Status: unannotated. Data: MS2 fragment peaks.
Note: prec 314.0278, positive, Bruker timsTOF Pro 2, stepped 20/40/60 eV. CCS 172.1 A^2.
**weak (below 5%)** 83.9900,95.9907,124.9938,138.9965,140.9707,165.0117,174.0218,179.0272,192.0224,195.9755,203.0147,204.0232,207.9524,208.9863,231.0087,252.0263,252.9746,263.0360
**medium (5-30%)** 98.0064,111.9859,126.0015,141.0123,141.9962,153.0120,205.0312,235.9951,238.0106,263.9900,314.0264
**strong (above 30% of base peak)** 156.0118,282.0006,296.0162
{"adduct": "[M+H]+", "formula": "C11H11N3O4S2", "smiles": "O(C)Cc1nc(C(=O)NCc2nc(C(=O)O)cs2)cs1", "name": "2-({[2-(methoxymethyl)-1,3-thiazol-4-yl]formamido}methyl)-1,3-thiazole-4-carboxylic acid"}
